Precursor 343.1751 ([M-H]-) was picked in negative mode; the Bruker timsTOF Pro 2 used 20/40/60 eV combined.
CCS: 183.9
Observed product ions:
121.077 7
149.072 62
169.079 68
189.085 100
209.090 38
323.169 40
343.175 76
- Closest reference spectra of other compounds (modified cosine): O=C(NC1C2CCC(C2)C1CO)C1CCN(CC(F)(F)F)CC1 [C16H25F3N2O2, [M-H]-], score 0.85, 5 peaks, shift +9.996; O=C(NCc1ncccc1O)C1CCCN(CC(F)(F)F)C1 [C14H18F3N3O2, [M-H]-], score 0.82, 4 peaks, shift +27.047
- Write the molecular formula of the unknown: C16H23F3N4O
- Composition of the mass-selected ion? C16H22F3N4O-
- Which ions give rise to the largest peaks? 323.169 C16H21F2N4O-, 209.090 C8H12F3N2O-, 189.085 C8H11F2N2O-, 169.079 C8H10FN2O-, 149.072 C8H9N2O-, 121.077 C7H9N2-
- What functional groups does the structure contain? amide, tertiary amine, piperidine, pyrazole, trifluoromethyl
- Any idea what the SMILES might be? O=C(NCc1[nH]nc2c1CCCC2)C1CCCN(CC(F)(F)F)C1
